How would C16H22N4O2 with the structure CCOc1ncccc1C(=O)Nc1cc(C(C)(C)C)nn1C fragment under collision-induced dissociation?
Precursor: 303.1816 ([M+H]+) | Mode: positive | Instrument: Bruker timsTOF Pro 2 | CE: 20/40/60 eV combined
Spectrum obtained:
strong (>30%): 122.024 [C6H4NO2+] 150.056 [C8H8NO2+] 303.182 [C16H23N4O2+]
medium (5-30%): 94.029 [C5H4NO+] 98.072 [C4H8N3+] 154.134 [C8H16N3+] 275.151 [C14H19N4O2+]
weak (<5%): 66.034 [C4H4N+] 78.034 [C5H4N+] 80.050 [C5H6N+] 124.039 [C6H6NO2+] 219.088 [C10H11N4O2+] 247.120 [C12H15N4O2+]
CCS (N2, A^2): 178.3
